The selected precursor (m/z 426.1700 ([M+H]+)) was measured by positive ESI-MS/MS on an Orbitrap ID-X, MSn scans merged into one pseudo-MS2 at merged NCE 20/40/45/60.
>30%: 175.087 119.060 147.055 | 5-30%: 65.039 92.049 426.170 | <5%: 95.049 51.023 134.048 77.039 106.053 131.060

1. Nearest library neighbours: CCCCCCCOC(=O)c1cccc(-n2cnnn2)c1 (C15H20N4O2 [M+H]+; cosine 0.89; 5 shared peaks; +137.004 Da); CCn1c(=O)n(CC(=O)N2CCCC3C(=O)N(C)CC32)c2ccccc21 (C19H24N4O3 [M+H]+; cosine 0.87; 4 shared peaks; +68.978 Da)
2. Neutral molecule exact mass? 425.1619
3. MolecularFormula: C22H24ClN5O2
4. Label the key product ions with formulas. 175.087 C10H11N2O+, 147.055 C8H7N2O+, 119.060 C7H7N2+
5. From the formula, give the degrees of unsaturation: 13
6. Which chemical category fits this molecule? Organoheterocyclic compounds > Benzimidazoles
7. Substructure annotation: tertiary amine, benzene ring, piperidine, imidazole, aryl chloride
8. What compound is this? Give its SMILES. c1(Cl)ccc2c(c1)[nH]c(=O)n2C1CCN(CCCn2c(=O)[nH]c3ccccc32)CC1
9. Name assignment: domperidone
